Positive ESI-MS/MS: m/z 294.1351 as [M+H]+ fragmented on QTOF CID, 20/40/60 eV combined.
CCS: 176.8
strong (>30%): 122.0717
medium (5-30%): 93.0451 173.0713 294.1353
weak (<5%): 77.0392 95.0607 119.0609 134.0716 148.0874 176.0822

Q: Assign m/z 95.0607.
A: C5H7N2+
Q: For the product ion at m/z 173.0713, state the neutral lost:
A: C6H7N3
Q: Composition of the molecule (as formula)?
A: C16H15N5O
Q: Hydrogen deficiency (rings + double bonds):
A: 12
Q: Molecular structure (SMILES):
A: n1cc(C)cnc1N1CC(c2nc(-c3ccccc3)no2)C1
Q: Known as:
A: 5-methyl-2-[3-(3-phenyl-1,2,4-oxadiazol-5-yl)azetidin-1-yl]pyrimidine
